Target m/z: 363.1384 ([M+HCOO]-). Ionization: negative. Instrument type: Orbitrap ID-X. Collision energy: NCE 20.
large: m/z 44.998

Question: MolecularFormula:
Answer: C17H22N2O2S
Question: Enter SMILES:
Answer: COc1ccc(CCNC(=O)NC(C)Cc2cccs2)cc1
